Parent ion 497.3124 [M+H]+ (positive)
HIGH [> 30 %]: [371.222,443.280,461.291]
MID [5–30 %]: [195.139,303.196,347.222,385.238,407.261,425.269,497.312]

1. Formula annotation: C27H44O8
2. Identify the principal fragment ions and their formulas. 461.291 C27H41O6+, 443.280 C27H39O5+, 425.269 C27H37O4+, 371.222 C23H31O4+, 195.139 C12H19O2+
3. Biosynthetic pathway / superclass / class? Terpenoids; Steroids; Ecdysteroids
4. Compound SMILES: CC(O)(CO)CCC(O)C(C)(O)C1CCC2(O)C3=CC(=O)C4CC(O)C(O)CC4(C)C3CCC12C
5. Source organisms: Vitex glabrata, Chenopodium quinoa, Vitex pinnata, Vitex canescens
6. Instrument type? Orbitrap ID-X
7. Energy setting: 15% (normalized)
